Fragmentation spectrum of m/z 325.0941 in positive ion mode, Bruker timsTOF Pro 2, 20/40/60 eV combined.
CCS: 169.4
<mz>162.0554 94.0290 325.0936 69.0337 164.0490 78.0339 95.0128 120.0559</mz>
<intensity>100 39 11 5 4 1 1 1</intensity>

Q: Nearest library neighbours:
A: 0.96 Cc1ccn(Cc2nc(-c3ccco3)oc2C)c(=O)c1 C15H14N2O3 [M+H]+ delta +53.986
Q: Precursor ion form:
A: [M+H]+
Q: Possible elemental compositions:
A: C9H18F2O10 (+0.1 ppm), C16H12N4O4 (+3.0 ppm), C10H17ClN4O6 (+9.8 ppm); 72 CHNOPSFCl formulas within 10 ppm
Q: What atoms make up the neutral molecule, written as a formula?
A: C16H12N4O4
Q: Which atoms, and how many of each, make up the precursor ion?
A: C16H13N4O4+
Q: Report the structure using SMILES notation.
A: Cc1oc(-c2ccco2)nc1Cn1c(-c2ccccn2)noc1=O
